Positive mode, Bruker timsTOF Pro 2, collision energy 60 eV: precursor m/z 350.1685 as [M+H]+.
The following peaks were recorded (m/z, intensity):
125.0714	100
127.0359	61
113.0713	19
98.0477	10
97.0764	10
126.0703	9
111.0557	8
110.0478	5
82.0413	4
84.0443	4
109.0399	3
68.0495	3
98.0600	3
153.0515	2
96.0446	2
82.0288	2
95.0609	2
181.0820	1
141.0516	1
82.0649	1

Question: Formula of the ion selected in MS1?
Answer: C18H22F2N3O2+
Question: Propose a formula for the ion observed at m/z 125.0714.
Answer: C6H9N2O+
Question: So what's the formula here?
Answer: C18H21F2N3O2
Question: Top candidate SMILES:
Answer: C1(C(=O)NCc2cn(C)nc2OC)(c2cc(F)cc(F)c2)CCCC1
